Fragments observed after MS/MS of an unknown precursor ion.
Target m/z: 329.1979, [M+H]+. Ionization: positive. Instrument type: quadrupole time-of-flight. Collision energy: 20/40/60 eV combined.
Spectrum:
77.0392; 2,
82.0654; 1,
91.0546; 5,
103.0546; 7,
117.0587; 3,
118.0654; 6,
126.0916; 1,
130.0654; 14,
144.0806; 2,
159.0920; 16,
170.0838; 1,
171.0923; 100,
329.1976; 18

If [M+H]+ is correct, the neutral compound is 329.1979 - 1.0073 = 328.1906 Da.
Formula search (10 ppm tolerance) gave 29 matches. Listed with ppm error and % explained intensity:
C9H26FN8O2P +1.8 ppm, 78%
C18H24N4O2 +2.1 ppm, 98%
C11H21FN10O +6.8 ppm, 37%
The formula C18H24N4O2 best accounts for the observed fragments, at +2.1 ppm and RDBE 9.
The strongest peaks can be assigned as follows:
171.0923 C11H11N2+, loss of C7H14N2O2
159.0920 C10H11N2+, loss of C8H14N2O2
Fragment-to-structure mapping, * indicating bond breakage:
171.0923 *Cc1cnc(C)n1-c1ccccc1
159.0920 *c1cnc(C)n1-c1ccccc1
Identified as Cc1ncc(CNCC2(C(N)=O)CCOCC2)n1-c1ccccc1 (molecular formula C18H24N4O2).
Caveat: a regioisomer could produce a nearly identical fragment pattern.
